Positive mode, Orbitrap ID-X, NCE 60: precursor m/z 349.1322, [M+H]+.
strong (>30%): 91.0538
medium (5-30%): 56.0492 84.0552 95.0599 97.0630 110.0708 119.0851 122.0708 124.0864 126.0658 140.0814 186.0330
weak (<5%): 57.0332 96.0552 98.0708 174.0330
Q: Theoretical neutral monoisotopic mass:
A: 348.1256
Q: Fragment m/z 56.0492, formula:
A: C3H6N+
Q: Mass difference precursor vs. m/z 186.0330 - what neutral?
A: C10H13NO
Q: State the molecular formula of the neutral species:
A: C16H20N4O3S
Q: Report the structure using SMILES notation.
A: CCC(C(=O)N1CC(S(=O)(=O)c2nncn2C)C1)c1ccccc1
